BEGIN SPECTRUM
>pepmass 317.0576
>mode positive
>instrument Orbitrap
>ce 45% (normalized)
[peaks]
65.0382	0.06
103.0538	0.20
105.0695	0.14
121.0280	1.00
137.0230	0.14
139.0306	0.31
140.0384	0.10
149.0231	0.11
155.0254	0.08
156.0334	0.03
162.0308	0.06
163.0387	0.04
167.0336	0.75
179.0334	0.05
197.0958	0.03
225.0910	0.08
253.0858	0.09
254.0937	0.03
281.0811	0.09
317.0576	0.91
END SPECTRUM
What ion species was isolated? [M+H]+. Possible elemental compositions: C17H13ClO4 (+0.3 ppm), C11H16F3O3PS (-2.1 ppm), C9H17ClN2O6S (+2.3 ppm), C11H14ClN4O3P (+3.5 ppm), C7H13F5N2O4S (-4.1 ppm); 41 CHNOPSFCl formulas within 5 ppm. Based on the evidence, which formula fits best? C17H13ClO4. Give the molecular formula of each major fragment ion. 281.0811 C17H13O4+, 253.0858 C16H13O3+, 225.0910 C15H13O2+, 149.0231 C8H5O3+, 140.0384 C8H9Cl+, 139.0306 C8H8Cl+, 105.0695 C8H9+, 103.0538 C8H7+. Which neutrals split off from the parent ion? ClH (hydrogen chloride) to 281.0811. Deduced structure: Cc1cc(Oc2coc3cc(O)ccc3c2=O)cc(C)c1Cl.
